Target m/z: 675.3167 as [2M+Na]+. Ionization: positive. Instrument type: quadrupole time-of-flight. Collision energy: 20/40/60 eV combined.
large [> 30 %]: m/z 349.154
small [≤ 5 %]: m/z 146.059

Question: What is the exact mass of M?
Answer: 326.1630
Question: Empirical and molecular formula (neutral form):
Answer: C19H22N2O3
Question: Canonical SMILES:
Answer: c1ccc(CNC(=O)c2noc3c2CCCC3)c(OCC2CC2)c1
Question: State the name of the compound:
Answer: N-{[2-(cyclopropylmethoxy)phenyl]methyl}-4,5,6,7-tetrahydro-1,2-benzoxazole-3-carboxamide
